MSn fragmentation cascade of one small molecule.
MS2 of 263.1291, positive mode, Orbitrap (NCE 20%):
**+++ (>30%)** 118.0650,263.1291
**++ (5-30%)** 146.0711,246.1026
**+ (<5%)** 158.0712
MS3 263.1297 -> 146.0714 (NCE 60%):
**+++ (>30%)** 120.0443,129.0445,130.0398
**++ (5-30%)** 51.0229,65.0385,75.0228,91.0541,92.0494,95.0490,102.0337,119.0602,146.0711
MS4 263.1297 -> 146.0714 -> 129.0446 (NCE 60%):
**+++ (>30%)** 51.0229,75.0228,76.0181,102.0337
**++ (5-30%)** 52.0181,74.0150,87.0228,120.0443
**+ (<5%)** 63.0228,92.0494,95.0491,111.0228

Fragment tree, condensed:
C16H15N4+ -(C8H7N)-> C8H8N3+ -(H3N)-> C8H5N2+
1. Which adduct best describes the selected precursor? [M+H]+
2. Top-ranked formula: C16H14N4
3. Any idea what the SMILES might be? c1cncc(C2CC2Nc2ncnc3ccccc23)c1
